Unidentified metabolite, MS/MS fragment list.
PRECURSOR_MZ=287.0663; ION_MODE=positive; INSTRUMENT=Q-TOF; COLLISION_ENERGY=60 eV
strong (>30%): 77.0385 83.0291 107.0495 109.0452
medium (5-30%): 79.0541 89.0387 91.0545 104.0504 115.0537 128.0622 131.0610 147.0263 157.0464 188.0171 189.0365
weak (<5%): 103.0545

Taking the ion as [M+H]+, the neutral mass is 287.0663 - 1.0073 = 286.0590 Da.
Accurate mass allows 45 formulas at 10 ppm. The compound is C12H12F2N2O2S (+0.9 ppm, 7 rings plus double bonds).
My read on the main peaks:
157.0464 C8H7F2O+, loss of C4H6N2OS
109.0452 C7H6F+, loss of C5H7FN2O2S
107.0495 C7H7O+, loss of C5H6F2N2OS
91.0545 C7H7+, loss of C5H6F2N2O2S; benzyl/tropylium
89.0387 C7H5+, loss of C5H8F2N2O2S
79.0541 C6H7+, loss of C6H6F2N2O2S
77.0385 C6H5+, loss of C6H8F2N2O2S; phenyl
Bond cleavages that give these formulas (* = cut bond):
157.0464 *Cc1cccc(OC(F)F)c1
107.0495 *Cc1cccc(O*)c1
91.0545 *Cc1cccc(*)c1
89.0387 *Cc1cccc(*)c1
These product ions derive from Cc1nnc(CSCc2cccc(OC(F)F)c2)o1, molecular formula C12H12F2N2O2S.
